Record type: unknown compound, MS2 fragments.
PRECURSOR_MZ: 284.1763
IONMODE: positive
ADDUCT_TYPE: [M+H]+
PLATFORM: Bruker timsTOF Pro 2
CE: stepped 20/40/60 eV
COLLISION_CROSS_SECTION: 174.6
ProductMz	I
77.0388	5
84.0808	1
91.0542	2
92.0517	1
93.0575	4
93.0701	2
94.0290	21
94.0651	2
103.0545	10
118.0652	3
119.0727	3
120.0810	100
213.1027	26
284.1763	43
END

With [M+H]+ as the ion type, we get M = 284.1763 - 1.0073 = 283.1690.
Searched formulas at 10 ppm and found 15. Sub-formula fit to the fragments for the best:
C17H21N3O +2.0 ppm, 98%
C14H22FN3O2 -2.1 ppm, 83%
C15H26NO2P -3.9 ppm, 83%
C14H25N3OS -9.9 ppm, 83%
Since C17H21N3O explains more fragment intensity than any rival, it was chosen (+2.0 ppm, RDBE 9).
Fragments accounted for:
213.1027 C13H13N2O+, loss of pyrrolidine (C4H9N)
120.0810 C8H10N+, loss of C9H12N2O
119.0727 C8H9N+, loss of C9H13N2O
118.0652 C8H8N+, loss of C9H14N2O
103.0545 C8H7+, loss of C9H15N3O
94.0290 C5H4NO+, loss of C12H18N2
93.0575 C6H7N+, loss of C11H15N2O
77.0388 C6H5+, loss of C11H17N3O; phenyl
Explained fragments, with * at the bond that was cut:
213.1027 *CCc1ccc(NC(=O)c2cc[nH]c2)cc1
120.0810 *CCc1ccc(N*)cc1
119.0727 *CCc1ccc(N*)cc1
118.0652 *CCc1ccc(N*)cc1
ID: c1[nH]ccc1C(=O)Nc1ccc(CCN2CCCC2)cc1  FORMULA: C17H21N3O
